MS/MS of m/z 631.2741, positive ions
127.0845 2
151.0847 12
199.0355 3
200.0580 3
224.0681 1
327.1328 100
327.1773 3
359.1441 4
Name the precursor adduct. [2M+Na]+
MolecularFormula: C16H20N2O4
What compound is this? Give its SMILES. CC1(C)C(=O)NCCN1C(=O)CCc1ccccc1C(=O)O
Instrument: Bruker timsTOF Pro 2
Which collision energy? 60 eV
Collision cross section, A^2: 233.1
